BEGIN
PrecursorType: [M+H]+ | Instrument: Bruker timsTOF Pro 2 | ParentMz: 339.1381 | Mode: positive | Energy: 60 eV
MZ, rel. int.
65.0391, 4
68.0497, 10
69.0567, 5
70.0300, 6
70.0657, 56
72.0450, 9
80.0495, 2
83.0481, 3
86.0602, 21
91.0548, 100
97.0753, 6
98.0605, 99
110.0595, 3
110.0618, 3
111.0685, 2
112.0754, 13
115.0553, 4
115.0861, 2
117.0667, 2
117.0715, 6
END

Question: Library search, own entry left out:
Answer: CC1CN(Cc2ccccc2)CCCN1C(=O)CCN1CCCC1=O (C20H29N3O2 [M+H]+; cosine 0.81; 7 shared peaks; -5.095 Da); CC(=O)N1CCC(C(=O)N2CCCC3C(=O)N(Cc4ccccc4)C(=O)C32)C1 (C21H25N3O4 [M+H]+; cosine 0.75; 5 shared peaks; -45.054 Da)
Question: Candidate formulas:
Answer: C17H18N6S (-1.6 ppm), C16H22N2O4S (+2.4 ppm), C11H23ClN6O2S (+4.9 ppm), C14H19FN6OS (-5.0 ppm), C13H23F5O2S (-9.1 ppm); 68 CHNOPSFCl formulas within 10 ppm
Question: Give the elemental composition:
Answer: C16H22N2O4S
Question: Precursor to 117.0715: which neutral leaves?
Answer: C7H14N2O4S
Question: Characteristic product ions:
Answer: 91.0548 = benzyl/tropylium, 70.0657 = pyrrolinium (proline/pyrrolidine immonium)
Question: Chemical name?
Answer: 1-[2-(3-phenylpropanesulfonyl)acetyl]pyrrolidine-3-carboxamide
Question: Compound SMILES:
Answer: NC(=O)C1CCN(C(=O)CS(=O)(=O)CCCc2ccccc2)C1
